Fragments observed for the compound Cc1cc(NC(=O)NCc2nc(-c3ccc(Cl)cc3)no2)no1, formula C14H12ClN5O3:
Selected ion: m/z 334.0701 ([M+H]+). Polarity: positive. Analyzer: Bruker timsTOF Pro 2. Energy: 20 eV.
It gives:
Ion m/z = 125.0352,154.0618,210.0437,153.0224,99.0552,182.0571
I(rel) = 1.00,0.38,0.28,0.17,0.08,0.02
CCS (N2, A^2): 177.8
